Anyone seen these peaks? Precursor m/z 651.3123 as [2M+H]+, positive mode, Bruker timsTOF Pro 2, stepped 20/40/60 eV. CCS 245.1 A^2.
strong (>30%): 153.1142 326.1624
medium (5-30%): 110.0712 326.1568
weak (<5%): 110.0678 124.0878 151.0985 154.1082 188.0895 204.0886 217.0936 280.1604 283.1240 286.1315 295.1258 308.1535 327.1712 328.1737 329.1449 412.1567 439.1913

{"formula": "C17H19N5O2", "fragments": "326.1624 C17H20N5O2+, 153.1142 C7H13N4+, 110.0712 C5H8N3+", "smiles": "CN(Cc1nnc2n1CCC2)C(=O)C1CC(=O)Nc2ccccc21"}
